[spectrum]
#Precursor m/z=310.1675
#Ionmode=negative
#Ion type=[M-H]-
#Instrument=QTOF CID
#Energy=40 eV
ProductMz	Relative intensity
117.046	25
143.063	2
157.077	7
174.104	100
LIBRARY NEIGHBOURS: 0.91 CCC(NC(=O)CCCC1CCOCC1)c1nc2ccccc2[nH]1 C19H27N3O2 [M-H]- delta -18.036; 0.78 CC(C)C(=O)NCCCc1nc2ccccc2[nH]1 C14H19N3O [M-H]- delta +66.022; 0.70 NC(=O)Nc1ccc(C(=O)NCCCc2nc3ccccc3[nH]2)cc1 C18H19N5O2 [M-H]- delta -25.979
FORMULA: C17H21N5O
FRAGMENTS: 174.104 C10H12N3-, 157.077 C10H9N2-, 117.046 C7H5N2-
GROUPS: amide; benzene ring; imidazole; pyrazole
SMILES: CCC(NC(=O)Cc1c(C)n[nH]c1C)c1nc2ccccc2[nH]1
NAME: N-[1-(1H-1,3-benzodiazol-2-yl)propyl]-2-(3,5-dimethyl-1H-pyrazol-4-yl)acetamide
